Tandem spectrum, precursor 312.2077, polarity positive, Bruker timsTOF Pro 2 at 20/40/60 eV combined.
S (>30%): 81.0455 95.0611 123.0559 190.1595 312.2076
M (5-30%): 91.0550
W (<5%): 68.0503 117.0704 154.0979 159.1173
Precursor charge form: [M+H]+. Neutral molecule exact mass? 311.1998. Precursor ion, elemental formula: C19H26N3O+. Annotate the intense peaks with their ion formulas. 190.1595 C13H20N+; 123.0559 C6H7N2O+; 95.0611 C5H7N2+; 91.0550 C7H7+; 81.0455 C4H5N2+. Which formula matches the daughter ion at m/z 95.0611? C5H7N2+. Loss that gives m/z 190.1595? C6H6N2O. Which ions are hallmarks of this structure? 91.0550 = benzyl/tropylium. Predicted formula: C19H25N3O. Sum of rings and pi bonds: 9. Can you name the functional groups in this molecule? amide, benzene ring, imidazole. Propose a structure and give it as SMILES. c1ccccc1CC1CCCC1N(C)C(=O)CCc1c[nH]cn1.
